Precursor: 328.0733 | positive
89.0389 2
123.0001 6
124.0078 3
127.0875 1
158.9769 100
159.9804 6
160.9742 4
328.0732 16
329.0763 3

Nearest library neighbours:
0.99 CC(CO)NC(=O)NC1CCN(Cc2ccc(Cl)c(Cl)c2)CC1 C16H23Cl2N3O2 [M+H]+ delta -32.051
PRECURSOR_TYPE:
[M+H]+
Formulas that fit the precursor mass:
C13H15Cl2N5O (+2.0 ppm), C9H7F6N7 (-2.1 ppm), C13H14ClF4NO2 (+3.4 ppm), C9H13N9OS2 (-7.4 ppm), C10H19Cl2N5OS (-8.3 ppm); 77 CHNOPSFCl formulas within 10 ppm
Candidate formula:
C13H15Cl2N5O
The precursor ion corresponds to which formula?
C13H16Cl2N5O+
What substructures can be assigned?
benzene ring; aryl chloride
Report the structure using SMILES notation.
Clc1ccc(Cn2nnnc2N2CCCOCC2)c(Cl)c1
Instrument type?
Bruker timsTOF Pro 2
Energy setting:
stepped 20/40/60 eV
CCS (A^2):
169.7
